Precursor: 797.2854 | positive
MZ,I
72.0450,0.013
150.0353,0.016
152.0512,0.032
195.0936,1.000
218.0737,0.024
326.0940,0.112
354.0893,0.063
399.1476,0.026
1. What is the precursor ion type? [2M+H]+
2. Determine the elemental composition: C20H19FN4O4
3. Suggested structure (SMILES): CN(C)C(=O)c1cc(NCc2noc(C3COc4ccccc4O3)n2)ccc1F
4. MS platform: Bruker timsTOF Pro 2
5. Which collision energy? 60 eV
6. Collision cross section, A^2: 258.6
